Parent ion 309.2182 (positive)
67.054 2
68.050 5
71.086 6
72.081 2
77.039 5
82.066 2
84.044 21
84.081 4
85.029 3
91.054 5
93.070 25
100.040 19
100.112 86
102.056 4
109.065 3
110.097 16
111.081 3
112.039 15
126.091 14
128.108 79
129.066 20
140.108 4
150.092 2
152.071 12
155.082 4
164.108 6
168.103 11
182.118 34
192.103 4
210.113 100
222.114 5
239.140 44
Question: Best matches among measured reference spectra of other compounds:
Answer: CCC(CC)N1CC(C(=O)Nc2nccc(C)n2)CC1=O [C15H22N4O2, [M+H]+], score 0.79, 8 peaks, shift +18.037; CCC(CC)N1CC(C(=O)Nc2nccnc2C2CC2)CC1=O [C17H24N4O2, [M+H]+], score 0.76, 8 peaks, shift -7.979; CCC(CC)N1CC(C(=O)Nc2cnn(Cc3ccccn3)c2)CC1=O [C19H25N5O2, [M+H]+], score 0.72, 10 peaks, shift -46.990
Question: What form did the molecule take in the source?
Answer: [M+H]+
Question: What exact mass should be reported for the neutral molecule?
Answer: 308.2100
Question: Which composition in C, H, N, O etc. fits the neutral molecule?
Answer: C17H28N2O3
Question: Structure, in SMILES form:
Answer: N1(C(CC)CC)CC(C(=O)N2C3CCC2CC(O)C3)CC1=O
Question: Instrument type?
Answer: Bruker timsTOF Pro 2
Question: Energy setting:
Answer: 40 eV
Question: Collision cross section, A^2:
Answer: 177.3
